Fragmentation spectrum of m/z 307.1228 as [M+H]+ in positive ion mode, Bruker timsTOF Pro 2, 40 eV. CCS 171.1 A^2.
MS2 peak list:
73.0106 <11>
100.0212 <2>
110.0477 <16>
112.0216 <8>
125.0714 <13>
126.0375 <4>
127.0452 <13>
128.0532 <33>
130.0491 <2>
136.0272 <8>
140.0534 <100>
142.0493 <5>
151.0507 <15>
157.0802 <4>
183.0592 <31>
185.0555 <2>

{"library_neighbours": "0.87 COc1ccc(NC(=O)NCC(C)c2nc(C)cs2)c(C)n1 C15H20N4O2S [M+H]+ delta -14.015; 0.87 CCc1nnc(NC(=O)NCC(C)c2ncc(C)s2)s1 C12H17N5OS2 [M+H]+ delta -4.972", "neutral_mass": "306.1150", "candidate_formulas": "C14H18N4O2S (+1.6 ppm), C11H17ClF2N6 (-5.2 ppm), C11H22N4O2S2 (-9.5 ppm); 42 CHNOPSFCl formulas within 10 ppm", "formula": "C14H18N4O2S", "fragments": "183.0592 C8H11N2OS+; 151.0507 C7H7N2O2+; 140.0534 C7H10NS+; 128.0532 C6H10NS+; 110.0477 C5H6N2O+", "name": "1-(2-methoxypyridin-3-yl)-3-[2-(5-methyl-1,3-thiazol-2-yl)propyl]urea", "smiles": "COc1ncccc1NC(=O)NCC(C)c1ncc(C)s1"}
